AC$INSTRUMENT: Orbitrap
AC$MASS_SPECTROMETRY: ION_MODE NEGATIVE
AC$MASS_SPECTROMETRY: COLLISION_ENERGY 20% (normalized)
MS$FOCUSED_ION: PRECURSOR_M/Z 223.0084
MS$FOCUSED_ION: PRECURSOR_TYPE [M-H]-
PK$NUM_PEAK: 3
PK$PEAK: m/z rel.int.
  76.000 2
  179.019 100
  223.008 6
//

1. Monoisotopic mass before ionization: 224.0164
2. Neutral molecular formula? C7H7ClF2N2O2
3. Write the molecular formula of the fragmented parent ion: C7H6ClF2N2O2-
4. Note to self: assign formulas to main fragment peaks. 179.019 C6H6ClF2N2-
5. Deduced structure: Cc1c(Cl)c(C(F)F)nn1CC(=O)O
